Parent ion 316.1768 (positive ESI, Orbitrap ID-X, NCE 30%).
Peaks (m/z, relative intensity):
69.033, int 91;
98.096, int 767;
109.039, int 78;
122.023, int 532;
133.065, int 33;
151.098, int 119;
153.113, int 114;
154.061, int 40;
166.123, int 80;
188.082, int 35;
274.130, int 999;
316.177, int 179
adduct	[M+H]+
formula	C16H21N5O2
smiles	n1cc(O)cc(C(=O)N2CCC(c3nncn3C(C)C)CC2)c1
